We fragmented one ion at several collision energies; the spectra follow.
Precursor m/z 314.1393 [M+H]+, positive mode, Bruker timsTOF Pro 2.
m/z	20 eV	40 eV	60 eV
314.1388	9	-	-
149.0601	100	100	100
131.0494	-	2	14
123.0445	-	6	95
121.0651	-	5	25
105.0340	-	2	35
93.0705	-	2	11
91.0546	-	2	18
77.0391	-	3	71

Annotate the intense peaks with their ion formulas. 149.0601 C9H9O2+; 131.0494 C9H7O+; 123.0445 C7H7O2+; 121.0651 C8H9O+; 105.0340 C7H5O+; 93.0705 C7H9+; 91.0546 C7H7+; 77.0391 C6H5+
Chemical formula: C18H19NO4
Inferred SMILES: CN(Cc1ccc2c(c1)OCCO2)Cc1ccccc1C(=O)O
